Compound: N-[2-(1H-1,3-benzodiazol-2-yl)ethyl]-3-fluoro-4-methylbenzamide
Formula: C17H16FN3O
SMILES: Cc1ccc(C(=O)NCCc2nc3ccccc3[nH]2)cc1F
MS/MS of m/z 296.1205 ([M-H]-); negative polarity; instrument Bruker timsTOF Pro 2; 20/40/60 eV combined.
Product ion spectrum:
strong (>30%): 131.061 296.121
medium (5-30%): 130.053 143.061 152.052
CCS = 193.9
